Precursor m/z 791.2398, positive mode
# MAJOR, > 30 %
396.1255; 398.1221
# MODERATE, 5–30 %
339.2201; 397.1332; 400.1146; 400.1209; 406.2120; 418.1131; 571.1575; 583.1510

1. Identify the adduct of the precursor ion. [2M+H]+
2. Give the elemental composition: C19H23Cl2N3O2
3. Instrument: Bruker timsTOF Pro 2
4. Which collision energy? 40 eV
5. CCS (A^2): 273.1
